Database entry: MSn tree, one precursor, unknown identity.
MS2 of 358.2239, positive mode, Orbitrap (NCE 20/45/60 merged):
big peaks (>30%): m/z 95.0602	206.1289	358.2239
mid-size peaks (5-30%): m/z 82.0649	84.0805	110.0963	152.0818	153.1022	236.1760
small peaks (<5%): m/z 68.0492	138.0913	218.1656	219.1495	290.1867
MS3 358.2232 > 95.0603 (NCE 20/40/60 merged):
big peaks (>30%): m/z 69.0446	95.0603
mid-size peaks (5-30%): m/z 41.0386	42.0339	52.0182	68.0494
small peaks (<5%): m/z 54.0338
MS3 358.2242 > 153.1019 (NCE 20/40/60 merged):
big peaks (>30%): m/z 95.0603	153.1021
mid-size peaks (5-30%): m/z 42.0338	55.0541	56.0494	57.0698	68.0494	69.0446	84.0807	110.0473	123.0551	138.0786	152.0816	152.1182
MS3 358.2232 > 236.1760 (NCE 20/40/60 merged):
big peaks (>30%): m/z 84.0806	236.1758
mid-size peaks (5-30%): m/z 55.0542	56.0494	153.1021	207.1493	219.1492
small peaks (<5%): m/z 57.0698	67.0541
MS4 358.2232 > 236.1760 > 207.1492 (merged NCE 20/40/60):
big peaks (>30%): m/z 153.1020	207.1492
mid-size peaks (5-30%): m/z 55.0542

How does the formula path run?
C19H28N5O2+ -(C14H21N3O2)-> C5H7N2+
C19H28N5O2+ -(C11H15N3O)-> C8H13N2O+
C19H28N5O2+ -(C6H6N2O)-> C13H22N3O+ -(CH3N)-> C12H19N2O+
1. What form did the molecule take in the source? [M+H]+
2. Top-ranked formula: C19H27N5O2
3. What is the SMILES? CC(C(=O)N1CCC(COc2ccc(C(C)(C)C)nn2)C1)n1cccn1
